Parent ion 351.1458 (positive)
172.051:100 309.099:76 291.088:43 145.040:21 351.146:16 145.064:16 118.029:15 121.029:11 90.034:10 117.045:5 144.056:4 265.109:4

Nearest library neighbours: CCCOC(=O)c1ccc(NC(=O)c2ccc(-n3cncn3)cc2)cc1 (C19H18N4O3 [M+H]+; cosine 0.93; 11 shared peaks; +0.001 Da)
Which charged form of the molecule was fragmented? [M+H]+
Deduce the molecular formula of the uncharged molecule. C19H18N4O3
Note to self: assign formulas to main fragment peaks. 309.099 C16H13N4O3+, 291.088 C16H11N4O2+, 172.051 C9H6N3O+
Total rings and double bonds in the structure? 13
SMILES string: c1cc(C(=O)OC(C)C)ccc1NC(=O)c1ccc(-n2cncn2)cc1
Instrument: Bruker timsTOF Pro 2
CE: 20/40/60 eV combined
CCS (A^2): 206.8
